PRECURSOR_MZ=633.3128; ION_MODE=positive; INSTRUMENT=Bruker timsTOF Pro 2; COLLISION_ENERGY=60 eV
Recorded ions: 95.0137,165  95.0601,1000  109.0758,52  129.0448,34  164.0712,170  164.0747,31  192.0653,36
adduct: [2M+H]+
formula: C16H20N4O3
fragments: 192.0653 C10H10NO3+, 164.0712 C9H10NO2+, 109.0758 C6H9N2+, 95.0601 C5H7N2+, 95.0137 C5H3O2+
smiles: CN(Cc1cnn(C)c1)C(=O)C1CCCN1C(=O)c1ccco1
